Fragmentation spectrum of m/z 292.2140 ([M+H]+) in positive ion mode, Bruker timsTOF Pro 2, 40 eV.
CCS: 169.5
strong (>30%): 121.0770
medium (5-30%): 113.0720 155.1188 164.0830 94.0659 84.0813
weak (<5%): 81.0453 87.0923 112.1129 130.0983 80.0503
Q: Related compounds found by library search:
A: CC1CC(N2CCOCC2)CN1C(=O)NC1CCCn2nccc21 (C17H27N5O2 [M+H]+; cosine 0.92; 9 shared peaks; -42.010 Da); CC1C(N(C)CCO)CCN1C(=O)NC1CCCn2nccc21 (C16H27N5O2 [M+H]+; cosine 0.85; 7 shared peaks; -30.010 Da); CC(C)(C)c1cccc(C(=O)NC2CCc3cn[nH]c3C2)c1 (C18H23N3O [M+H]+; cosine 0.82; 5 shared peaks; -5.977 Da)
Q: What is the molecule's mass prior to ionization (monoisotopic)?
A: 291.2059
Q: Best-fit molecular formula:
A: C15H25N5O
Q: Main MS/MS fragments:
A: 164.0830 C8H10N3O+, 155.1188 C8H15N2O+, 121.0770 C7H9N2+, 113.0720 C5H9N2O+, 94.0659 C6H8N+, 84.0813 C5H10N+, 81.0453 C4H5N2+
Q: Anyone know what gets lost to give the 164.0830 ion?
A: C7H16N2
Q: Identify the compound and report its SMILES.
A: CC1CN(C(=O)NC2CCCn3nccc32)CC1N(C)C
Q: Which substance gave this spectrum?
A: 3-(dimethylamino)-4-methyl-N-{4H,5H,6H,7H-pyrazolo[1,5-a]pyridin-4-yl}pyrrolidine-1-carboxamide
